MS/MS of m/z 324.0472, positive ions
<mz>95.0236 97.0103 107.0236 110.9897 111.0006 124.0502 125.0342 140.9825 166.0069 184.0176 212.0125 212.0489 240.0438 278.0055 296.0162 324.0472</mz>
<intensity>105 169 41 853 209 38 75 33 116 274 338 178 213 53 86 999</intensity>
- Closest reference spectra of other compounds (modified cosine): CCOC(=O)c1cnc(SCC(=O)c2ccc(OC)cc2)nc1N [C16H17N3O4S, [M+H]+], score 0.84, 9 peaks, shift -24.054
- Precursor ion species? [M+H]+
- Possible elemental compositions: C13H13N3O3S2 (+0.3 ppm), C12H15ClFNO4S (+1.5 ppm), C8H14ClN7OS2 (+2.9 ppm), C11H18NO4PS2 (-4.8 ppm); 44 CHNOPSFCl formulas within 5 ppm
- what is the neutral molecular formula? C13H13N3O3S2
- Looking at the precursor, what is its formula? C13H14N3O3S2+
- What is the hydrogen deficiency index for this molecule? 9
- Which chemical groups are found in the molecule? ester; ketone; thioether; thiophene; pyrimidine
- Tentative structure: O(CC)C(=O)c1cnc(SCC(=O)c2cccs2)nc1N
- Instrument: Orbitrap ID-X
- CE: stepped or merged NCE 20/30/60
